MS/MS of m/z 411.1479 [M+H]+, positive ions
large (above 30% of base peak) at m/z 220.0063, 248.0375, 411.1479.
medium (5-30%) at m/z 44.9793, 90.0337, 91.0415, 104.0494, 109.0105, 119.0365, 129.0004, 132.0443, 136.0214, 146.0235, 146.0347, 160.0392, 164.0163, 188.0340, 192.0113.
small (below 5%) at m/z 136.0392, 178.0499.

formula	C21H22N4O3S
fragments	248.0375 C12H10NO3S+; 220.0063 C10H6NO3S+; 192.0113 C9H6NO2S+
name	N-{3-[4-(PYRIDIN-2-YL)PIPERAZINE-1-CARBONYL]PHENYL}-5,6-DIHYDRO-1,4-OXATHIINE-2-CARBOXAMIDE
smiles	O=C(Nc1cccc(C(=O)N2CCN(c3ccccn3)CC2)c1)C1=CSCCO1
instrument	Orbitrap ID-X, MSn scans merged into one pseudo-MS2
collision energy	NCE 20/40/45/60 merged
